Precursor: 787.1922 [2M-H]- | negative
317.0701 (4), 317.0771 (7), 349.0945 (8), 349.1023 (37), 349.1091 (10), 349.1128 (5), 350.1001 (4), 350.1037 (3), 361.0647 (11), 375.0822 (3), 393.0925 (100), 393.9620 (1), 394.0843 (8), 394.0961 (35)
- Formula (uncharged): C21H18N2O4S
- Which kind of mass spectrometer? Bruker timsTOF Pro 2
- CE: 40 eV
- CCS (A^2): 263.7
